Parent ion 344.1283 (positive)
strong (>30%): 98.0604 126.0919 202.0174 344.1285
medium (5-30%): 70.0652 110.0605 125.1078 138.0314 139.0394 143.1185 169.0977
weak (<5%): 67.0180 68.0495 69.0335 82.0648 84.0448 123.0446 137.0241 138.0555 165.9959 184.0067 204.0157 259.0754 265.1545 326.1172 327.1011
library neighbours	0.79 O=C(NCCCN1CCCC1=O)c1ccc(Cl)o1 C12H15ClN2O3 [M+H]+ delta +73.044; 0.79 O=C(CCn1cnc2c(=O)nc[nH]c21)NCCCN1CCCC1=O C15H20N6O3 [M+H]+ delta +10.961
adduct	[M+H]+
neutral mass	343.1202
formula	C14H21N3O5S
smiles	Cc1oc(C)c(S(N)(=O)=O)c1C(=O)NCCCN1CCCC1=O
instrument	Bruker timsTOF Pro 2
collision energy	20/40/60 eV combined
ccs	176.2
